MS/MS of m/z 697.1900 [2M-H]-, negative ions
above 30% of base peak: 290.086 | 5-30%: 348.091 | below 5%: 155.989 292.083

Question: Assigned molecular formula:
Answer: C17H19NO5S
Question: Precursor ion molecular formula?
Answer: C34H37N2O10S2-
Question: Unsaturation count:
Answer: 9
Question: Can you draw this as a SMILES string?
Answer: Cc1ccc(C)c(N(C)S(=O)(=O)c2ccc(OCC(=O)O)cc2)c1
Question: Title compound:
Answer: 2-{4-[(2,5-dimethylphenyl)(methyl)sulfamoyl]phenoxy}acetic acid
Question: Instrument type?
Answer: Bruker timsTOF Pro 2
Question: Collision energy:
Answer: 40 eV
Question: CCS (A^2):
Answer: 248.6
